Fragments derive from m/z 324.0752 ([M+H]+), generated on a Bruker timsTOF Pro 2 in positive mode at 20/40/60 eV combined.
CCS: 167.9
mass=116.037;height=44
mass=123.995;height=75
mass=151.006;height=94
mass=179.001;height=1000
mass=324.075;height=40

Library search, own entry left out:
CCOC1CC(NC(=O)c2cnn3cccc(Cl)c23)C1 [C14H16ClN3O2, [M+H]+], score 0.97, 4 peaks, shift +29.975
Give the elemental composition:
C14H14ClN3O4
Which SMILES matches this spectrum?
CC1CN(C(=O)c2cnn3cccc(Cl)c23)CC(C(=O)O)O1
Which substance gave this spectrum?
rac-(2R,6R)-4-{4-chloropyrazolo[1,5-a]pyridine-3-carbonyl}-6-methylmorpholine-2-carboxylic acid
